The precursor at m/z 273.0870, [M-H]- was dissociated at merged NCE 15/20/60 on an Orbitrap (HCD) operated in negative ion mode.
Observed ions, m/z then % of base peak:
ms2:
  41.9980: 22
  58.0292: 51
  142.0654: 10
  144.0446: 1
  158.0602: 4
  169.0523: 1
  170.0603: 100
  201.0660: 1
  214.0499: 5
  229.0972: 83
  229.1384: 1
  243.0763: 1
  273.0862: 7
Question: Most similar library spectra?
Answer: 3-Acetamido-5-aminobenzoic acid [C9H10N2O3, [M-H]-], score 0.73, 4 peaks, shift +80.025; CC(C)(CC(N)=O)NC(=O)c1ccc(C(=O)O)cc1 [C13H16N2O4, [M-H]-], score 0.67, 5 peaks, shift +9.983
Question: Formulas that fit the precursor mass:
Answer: C8H15N6O3P (-0.2 ppm), C14H17ClF2O (+2.5 ppm), C13H17F2O2P (+3.1 ppm), C14H14N2O4 (-3.9 ppm), C6H16ClFN6O3 (-5.0 ppm); 15 CHNOPSFCl formulas within 5 ppm
Question: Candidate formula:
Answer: C14H14N2O4
Question: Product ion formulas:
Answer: 229.0972 C13H13N2O2-; 170.0603 C11H8NO-; 142.0654 C10H8N-; 58.0292 C2H4NO-; 41.9980 CNO-
Question: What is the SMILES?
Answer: CC(=O)NC(Cc1cc(=O)[nH]c2ccccc12)C(=O)O
